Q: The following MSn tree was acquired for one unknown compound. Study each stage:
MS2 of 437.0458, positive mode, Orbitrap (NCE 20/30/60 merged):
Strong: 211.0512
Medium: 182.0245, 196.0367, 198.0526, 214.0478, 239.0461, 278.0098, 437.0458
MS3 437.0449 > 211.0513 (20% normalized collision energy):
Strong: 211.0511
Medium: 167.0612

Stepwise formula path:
C16H18N2NaO7S2+ -(C9H6O5S)-> C7H12N2NaO2S+
Adduct: [M+Na]+
Formula: C16H18N2O7S2
Class: Amino acids, peptides, and analogues
Name: Sulbenicillin
Smiles: C(=O)(O)C1N2C(=O)C(NC(=O)C(c3ccccc3)S(=O)(=O)O)C2SC1(C)C
